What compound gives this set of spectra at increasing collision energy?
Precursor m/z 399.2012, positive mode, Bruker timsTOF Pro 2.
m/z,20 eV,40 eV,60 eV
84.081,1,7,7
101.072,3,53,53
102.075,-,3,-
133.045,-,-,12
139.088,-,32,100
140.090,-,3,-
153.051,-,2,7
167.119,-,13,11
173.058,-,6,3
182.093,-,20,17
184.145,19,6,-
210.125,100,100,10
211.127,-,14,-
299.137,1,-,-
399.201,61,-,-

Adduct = [M+H]+
Fragments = 210.125 C10H16N3O2+, 184.145 C9H18N3O+, 182.093 C8H12N3O2+, 101.072 C4H9N2O+
Formula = C19H25F3N4O2
Name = 4-(2-oxo-1,3-diazinan-1-yl)-N-{[2-(2,2,2-trifluoroethyl)phenyl]methyl}piperidine-1-carboxamide
Smiles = c1ccc(CC(F)(F)F)c(CNC(=O)N2CCC(N3CCCNC3=O)CC2)c1
